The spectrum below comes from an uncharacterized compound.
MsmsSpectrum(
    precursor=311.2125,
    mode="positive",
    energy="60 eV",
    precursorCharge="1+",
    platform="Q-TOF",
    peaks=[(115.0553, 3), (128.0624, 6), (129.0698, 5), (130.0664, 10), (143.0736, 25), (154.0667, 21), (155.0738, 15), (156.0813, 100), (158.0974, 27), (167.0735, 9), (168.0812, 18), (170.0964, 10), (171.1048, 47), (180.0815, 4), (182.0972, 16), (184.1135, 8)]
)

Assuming [M+H]+, what neutral mass results? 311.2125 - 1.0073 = 310.2052 Da.
17 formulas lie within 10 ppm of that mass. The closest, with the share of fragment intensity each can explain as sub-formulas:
C20H26N2O +2.3 ppm, 90%
C10H24F2N8O +3.6 ppm, 59%
C13H23FN8 +7.3 ppm, 41%
The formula C20H26N2O best accounts for the observed fragments, at +2.3 ppm and RDBE 9.
Subformula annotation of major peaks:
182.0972 C13H12N+, loss of C7H15NO
171.1048 C12H13N+, loss of C8H14NO
168.0812 C12H10N+, loss of C8H17NO
158.0974 C11H12N+, loss of C9H15NO
156.0813 C11H10N+, loss of C9H17NO
155.0738 C11H9N+, loss of C9H18NO
154.0667 C11H8N+, loss of C9H19NO
143.0736 C10H9N+, loss of C10H18NO
130.0664 C9H8N+, loss of C11H19NO; indolylmethyl (quinolinium)
Which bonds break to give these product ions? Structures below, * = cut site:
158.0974 *C(*)c1c[nH]c2c(CC)cccc12
156.0813 *C(*)c1c[nH]c2c(CC)cccc12
155.0738 *C(*)c1c[nH]c2c(CC)cccc12
154.0667 *C(*)c1c[nH]c2c(CC)cccc12
The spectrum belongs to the C20H26N2O compound C1CN(C(=O)C2(C)CC2)CCC1c1c[nH]c2c(CC)cccc12.
